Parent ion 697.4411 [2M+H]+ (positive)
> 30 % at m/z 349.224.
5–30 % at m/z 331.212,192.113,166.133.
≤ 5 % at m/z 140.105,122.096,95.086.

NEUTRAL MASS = 348.2161
FORMULA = C18H28N4O3
FRAGMENTS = 349.224 C18H29N4O3+, 192.113 C10H14N3O+, 166.133 C9H16N3+, 122.096 C8H12N+
GROUPS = alcohol; urea; pyrazole
SMILES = Cn1cc(NC(=O)NCC2CC3CC2C(O)C3O)c(C2CCCC2)n1
INSTRUMENT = Bruker timsTOF Pro 2
COLLISION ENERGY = stepped 20/40/60 eV
CCS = 271.5
